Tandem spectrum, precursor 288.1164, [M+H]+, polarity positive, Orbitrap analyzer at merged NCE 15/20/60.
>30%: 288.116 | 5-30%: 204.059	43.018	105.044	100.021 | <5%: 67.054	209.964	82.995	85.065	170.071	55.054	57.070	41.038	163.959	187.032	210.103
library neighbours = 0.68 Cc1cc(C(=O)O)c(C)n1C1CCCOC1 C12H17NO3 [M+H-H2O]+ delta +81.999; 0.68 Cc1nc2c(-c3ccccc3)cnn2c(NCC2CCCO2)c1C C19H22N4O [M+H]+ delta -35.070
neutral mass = 287.1092
formula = C15H17N3OS
fragments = 204.059 C10H10N3S+, 82.995 C4H3S+, 67.054 C5H7+, 43.018 C2H3O+
groups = thioether, pyridine, pyrimidine
smiles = Cc1cc(SCC2CCCO2)nc(-c2ccccn2)n1
